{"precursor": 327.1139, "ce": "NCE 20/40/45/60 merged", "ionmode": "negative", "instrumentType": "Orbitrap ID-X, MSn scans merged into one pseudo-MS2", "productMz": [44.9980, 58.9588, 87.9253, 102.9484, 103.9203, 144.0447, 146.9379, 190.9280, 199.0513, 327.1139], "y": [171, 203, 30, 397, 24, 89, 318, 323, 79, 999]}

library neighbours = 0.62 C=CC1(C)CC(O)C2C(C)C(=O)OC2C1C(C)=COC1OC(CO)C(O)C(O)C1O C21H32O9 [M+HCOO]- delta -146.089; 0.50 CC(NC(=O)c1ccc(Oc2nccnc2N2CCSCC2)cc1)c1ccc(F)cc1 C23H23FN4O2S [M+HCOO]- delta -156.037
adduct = [M-H]-
formula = C21H16N2O2
precursor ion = C21H15N2O2-
rdbe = 15
smiles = O=C(NCc1cncc(-c2ccco2)c1)c1cccc2ccccc12
